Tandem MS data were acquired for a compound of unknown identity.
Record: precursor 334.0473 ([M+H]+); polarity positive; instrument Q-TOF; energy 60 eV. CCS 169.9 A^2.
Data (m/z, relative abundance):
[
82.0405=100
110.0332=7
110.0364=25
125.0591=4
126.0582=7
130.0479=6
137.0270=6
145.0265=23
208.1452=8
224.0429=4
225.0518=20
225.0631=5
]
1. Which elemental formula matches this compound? C12H10F3N3O3S
2. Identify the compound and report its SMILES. COc1cnc(NS(=O)(=O)c2ccc(C(F)(F)F)cc2)nc1
